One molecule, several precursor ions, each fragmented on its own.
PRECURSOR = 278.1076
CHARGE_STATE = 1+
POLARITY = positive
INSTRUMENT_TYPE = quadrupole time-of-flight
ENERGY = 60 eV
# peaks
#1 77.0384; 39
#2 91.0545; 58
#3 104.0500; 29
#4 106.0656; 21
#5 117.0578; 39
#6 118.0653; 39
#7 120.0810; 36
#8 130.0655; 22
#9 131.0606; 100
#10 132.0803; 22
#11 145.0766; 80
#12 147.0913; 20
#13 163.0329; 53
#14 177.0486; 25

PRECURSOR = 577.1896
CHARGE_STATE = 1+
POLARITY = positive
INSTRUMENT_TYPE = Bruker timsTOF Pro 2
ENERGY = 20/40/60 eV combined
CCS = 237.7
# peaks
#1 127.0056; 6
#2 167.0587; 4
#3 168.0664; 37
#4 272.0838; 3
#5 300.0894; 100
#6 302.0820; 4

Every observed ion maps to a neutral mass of 277.1003 from 278.1076 as [M+H]+; 277.1002 from 577.1896 as [2M+Na]+.
State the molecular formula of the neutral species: C12H15N5OS. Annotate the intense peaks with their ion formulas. from the [M+H]+ precursor, 91.0545 C7H7+; 77.0384 C6H5+. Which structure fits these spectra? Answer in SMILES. Cc1ccc(-n2nnnc2SC(C)C(N)=O)c(C)c1.
